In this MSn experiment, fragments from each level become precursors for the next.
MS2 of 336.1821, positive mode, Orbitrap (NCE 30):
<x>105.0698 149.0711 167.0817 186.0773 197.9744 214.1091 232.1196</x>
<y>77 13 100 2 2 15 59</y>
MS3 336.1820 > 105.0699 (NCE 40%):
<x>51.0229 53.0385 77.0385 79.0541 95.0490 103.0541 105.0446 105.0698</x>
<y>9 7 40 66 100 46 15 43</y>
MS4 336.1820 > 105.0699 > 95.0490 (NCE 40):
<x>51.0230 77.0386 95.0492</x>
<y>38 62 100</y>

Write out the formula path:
C19H22N5O+ -(C11H13N5O)-> C8H9+
{"adduct": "[M+H]+", "formula": "C19H21N5O", "smiles": "C1CCc2c(C(=O)Nc3ccn(C(C)c4ccccc4)n3)n[nH]c2C1"}
